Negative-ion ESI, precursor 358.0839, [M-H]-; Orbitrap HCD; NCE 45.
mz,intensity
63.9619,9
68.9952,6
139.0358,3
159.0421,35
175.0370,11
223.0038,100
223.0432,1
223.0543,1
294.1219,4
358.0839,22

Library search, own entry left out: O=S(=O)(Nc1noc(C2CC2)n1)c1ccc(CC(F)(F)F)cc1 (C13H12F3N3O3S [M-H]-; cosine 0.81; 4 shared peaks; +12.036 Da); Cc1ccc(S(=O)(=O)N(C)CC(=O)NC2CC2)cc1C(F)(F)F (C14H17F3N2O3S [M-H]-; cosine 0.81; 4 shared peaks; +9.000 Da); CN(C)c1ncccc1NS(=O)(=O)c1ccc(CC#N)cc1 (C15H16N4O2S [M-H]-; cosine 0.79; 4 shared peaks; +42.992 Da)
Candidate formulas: C15H16F3N3O2S (-1.0 ppm), C10H22N3O7PS (-1.2 ppm), C11H15FN7O4P (+1.3 ppm), C11H20Cl2FN5O3 (-4.3 ppm); 56 CHNOPSFCl formulas within 5 ppm
Composition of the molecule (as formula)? C15H16F3N3O2S
Hydrogen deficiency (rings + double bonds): 8
Identify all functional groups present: sulfonamide; benzene ring; pyrazole; trifluoromethyl
Structure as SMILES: O=S(=O)(Nc1cnn2c1CCCC2)c1ccc(CC(F)(F)F)cc1
